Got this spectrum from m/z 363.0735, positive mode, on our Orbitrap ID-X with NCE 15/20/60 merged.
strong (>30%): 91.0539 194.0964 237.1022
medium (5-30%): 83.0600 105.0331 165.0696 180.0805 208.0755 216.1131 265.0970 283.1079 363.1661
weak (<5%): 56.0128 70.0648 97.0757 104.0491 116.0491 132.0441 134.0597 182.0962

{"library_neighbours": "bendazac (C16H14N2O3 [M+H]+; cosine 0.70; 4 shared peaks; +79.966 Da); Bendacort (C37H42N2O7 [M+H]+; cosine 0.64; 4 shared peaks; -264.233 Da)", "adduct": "[M+H]+", "formula": "C16H15N2O6P", "fragments": "237.1022 C15H13N2O+; 194.0964 C14H12N+; 91.0539 C7H7+", "rdbe": "11", "class": "Diphenylmethanes", "name": "Fosphenytoin", "smiles": "c1ccccc1C1(c2ccccc2)NC(=O)N(COP(=O)(O)O)C1=O"}
